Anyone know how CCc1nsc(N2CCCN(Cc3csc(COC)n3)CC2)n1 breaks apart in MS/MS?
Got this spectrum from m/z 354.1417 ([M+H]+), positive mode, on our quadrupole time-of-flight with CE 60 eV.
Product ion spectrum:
69.0454:3 70.9954:16 76.9519:3 82.0659:3[C5H8N+] 86.0064:3[C3H4NS+] 87.0016:4[C2H3N2S+] 88.0220:3[C3H6NS+] 97.0769:4[C5H9N2+] 98.0066:5[C4H4NS+] 98.0842:9[C5H10N2+] 100.0220:3[C4H6NS+] 102.9674:4 112.0220:14[C5H6NS+] 113.0174:5[C4H5N2S+] 115.0326:12[C4H7N2S+] 127.0092:4 127.0330:5[C5H7N2S+] 141.0479:3[C6H9N2S+] 142.0329:100[C6H8NOS+] 156.0596:3[C6H10N3S+]
Ion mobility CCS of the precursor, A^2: 175.8
